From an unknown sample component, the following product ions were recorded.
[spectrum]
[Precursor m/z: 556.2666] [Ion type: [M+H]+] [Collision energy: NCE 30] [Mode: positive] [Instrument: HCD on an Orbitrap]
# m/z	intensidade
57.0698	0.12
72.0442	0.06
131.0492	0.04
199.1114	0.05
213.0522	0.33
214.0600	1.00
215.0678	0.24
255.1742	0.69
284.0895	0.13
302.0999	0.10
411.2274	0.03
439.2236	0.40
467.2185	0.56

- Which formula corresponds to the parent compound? C32H36F3NO4
- Can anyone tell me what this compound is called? Adomeglivant
- Top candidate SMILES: Cc1cc(OC(CCC(F)(F)F)c2ccc(C(=O)NCCC(=O)O)cc2)cc(C)c1-c1ccc(C(C)(C)C)cc1
